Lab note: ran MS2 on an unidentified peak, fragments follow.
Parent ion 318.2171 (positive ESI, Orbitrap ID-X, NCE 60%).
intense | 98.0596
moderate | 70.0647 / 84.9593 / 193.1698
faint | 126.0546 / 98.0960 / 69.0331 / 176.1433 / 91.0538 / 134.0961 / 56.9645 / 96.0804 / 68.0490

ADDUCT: [M+H]+
NEUTRAL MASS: 317.2103
PRECURSOR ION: C18H28N3O2+
FRAGMENTS: 193.1698 C12H21N2+, 126.0546 C6H8NO2+, 98.0960 C6H12N+, 98.0596 C5H8NO+, 70.0647 C4H8N+
DIAGNOSTIC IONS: 70.0647 = pyrrolinium (proline/pyrrolidine immonium)
FORMULA: C18H27N3O2
RDBE: 7
GROUPS: amide, lactam
SMILES: O=C1CCCN1CC(=O)N1N=C2CCCCC2C12CCCCC2
